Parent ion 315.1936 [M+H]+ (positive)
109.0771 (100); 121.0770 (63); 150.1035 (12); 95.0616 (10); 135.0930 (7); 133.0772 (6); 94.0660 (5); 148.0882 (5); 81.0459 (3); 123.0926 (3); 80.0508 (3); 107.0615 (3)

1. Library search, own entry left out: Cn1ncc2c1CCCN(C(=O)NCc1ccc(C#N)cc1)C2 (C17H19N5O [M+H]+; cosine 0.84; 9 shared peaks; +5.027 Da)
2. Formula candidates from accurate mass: C13H23FN6O2 (-1.0 ppm), C8H24ClFN10 (+1.7 ppm), C16H22N6O (+2.6 ppm), C11H22F4N6 (+6.7 ppm); 23 CHNOPSFCl formulas within 10 ppm
3. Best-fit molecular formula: C16H22N6O
4. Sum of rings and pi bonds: 9
5. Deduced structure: Cn1cncc1C1CN(C(=O)Cn2cc(C3CC3)cn2)CC1N
6. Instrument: Bruker timsTOF Pro 2
7. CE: 40 eV
8. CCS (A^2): 173.2
